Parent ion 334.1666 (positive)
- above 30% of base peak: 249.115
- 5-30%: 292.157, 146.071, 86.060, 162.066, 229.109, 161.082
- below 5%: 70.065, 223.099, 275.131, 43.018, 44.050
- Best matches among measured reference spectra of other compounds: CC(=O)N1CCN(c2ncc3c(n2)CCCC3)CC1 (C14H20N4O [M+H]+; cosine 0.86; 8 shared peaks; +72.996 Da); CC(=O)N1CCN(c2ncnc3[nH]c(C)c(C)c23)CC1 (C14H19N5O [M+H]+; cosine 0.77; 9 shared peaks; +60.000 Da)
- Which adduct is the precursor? [M+H]+
- Best-fit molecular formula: C16H20FN5O2
- Substructure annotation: amide, pyridine, piperazine
- Structure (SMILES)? CC(=O)N1CCN(c2cc(-c3noc(C(C)(C)F)n3)ccn2)CC1
- MS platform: Orbitrap ID-X
- CE: NCE 45
